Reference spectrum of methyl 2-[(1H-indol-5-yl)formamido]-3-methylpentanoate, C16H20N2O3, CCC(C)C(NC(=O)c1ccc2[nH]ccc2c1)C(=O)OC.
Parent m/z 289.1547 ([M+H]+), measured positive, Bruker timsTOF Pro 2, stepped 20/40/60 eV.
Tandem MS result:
strong (>30%): 144.045 [C9H6NO+] 116.050 [C8H6N+]
medium (5-30%): 89.039
Collision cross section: 167.3
